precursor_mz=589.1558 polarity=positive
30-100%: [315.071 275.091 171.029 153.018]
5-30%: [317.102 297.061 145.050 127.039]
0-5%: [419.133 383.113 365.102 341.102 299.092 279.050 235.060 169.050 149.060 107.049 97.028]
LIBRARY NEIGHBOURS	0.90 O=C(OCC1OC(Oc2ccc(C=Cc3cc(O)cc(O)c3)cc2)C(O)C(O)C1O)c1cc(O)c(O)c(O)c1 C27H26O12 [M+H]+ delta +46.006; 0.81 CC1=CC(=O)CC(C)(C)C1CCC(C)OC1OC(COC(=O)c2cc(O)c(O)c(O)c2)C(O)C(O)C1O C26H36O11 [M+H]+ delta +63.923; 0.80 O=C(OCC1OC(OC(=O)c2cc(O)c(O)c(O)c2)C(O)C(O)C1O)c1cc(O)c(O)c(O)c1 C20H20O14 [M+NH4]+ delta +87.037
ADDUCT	[M+H]+
NEUTRAL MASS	588.1479
CANDIDATE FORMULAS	C28H28O14 (+1.1 ppm), C31H18F6N6 (-2.0 ppm), C19H34Cl2N8O5S2 (+2.5 ppm), C16H30FN10O7PS2 (+4.0 ppm); 436 CHNOPSFCl formulas within 5 ppm
FORMULA	C28H28O14
SMILES	O=C(OCC1OC(Oc2cc(O)c(C(=O)CCc3ccc(O)cc3)c(O)c2)C(O)C(O)C1O)c1cc(O)c(O)c(O)c1
INSTRUMENT	Orbitrap ID-X
COLLISION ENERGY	15% (normalized)
